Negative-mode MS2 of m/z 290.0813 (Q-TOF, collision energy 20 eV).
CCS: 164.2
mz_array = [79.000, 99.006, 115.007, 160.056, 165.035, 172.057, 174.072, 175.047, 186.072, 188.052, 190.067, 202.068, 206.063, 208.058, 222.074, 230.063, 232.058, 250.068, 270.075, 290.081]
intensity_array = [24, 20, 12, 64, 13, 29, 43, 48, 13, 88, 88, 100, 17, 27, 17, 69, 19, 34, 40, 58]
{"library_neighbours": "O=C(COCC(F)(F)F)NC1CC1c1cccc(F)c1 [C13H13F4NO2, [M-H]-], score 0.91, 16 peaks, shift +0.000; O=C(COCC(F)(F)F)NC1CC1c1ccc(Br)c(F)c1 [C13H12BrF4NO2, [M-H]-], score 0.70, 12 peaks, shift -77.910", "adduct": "[M-H]-", "formula": "C13H13F4NO2", "rdbe": "6", "smiles": "O=C(COCC(F)(F)F)NC1CC1c1ccc(F)cc1"}
